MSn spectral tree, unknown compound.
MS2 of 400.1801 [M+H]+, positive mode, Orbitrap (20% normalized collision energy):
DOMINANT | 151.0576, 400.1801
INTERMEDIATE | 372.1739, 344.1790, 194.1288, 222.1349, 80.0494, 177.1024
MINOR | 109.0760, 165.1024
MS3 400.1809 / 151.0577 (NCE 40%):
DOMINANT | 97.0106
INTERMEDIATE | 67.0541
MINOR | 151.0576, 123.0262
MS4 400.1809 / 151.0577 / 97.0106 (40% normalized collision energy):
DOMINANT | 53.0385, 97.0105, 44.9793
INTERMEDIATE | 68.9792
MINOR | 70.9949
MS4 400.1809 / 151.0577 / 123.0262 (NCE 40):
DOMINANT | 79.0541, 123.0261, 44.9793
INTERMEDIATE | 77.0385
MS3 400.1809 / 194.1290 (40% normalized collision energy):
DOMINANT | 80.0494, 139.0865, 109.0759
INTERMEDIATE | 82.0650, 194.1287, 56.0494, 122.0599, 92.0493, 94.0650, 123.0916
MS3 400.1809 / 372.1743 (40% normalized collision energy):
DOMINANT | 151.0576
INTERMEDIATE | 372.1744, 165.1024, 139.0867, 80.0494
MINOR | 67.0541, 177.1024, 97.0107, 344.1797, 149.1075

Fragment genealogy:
C20H26N5O2S+, minus C11H15N5O2 gives C9H11S+, minus C4H6 gives C5H5S+
C20H26N5O2S+, minus C11H15N5O2 gives C9H11S+, minus C2H4 gives C7H7S+
C20H26N5O2S+, minus N2 gives C20H26N3O2S+
FORMULA: C20H25N5O2S
SMILES: O=C1CCCN1Cc1cn(C2CN(C(=O)C3(c4cccs4)CCCC3)C2)nn1
